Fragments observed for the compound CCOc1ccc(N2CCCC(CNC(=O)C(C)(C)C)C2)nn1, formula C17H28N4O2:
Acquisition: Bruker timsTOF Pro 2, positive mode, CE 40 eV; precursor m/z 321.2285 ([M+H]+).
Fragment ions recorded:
strong (>30%): 138.067 192.114 220.145
medium (5-30%): 124.051 152.082 166.098 178.098 209.141 237.172 293.198 321.229
weak (<5%): 111.056 164.083 190.098 191.106 206.130
